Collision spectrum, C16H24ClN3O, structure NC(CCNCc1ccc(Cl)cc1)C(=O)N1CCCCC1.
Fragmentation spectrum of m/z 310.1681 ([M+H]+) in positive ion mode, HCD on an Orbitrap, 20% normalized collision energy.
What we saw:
peaks = [(169.1336, 100), (86.0963, 60), (310.1684, 11), (225.0793, 4), (125.0153, 3)]
